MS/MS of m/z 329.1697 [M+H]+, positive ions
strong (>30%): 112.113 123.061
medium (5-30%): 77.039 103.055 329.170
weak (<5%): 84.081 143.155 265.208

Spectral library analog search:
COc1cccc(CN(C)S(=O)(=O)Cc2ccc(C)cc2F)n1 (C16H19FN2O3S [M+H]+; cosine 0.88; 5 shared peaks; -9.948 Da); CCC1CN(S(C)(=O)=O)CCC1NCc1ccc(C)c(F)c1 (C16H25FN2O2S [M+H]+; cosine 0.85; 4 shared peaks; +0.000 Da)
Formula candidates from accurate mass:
C16H25FN2O2S (+1.1 ppm), C21H22F2O (-4.4 ppm), C15H30ClFO2S (-4.5 ppm), C12H25FN2O7 (-6.6 ppm), C13H29FN2O2S2 (-9.2 ppm); 43 CHNOPSFCl formulas within 10 ppm
Suggest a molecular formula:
C16H25FN2O2S
Exercise: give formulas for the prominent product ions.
123.061 C8H8F+; 112.113 C7H14N+; 103.055 C8H7+; 77.039 C6H5+
Index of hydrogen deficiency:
5
Identify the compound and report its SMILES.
Cc1ccc(CS(=O)(=O)N(C)C2CCN(C)C(C)C2)c(F)c1
Instrument:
Bruker timsTOF Pro 2
Collision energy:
20/40/60 eV combined
CCS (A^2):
169.7
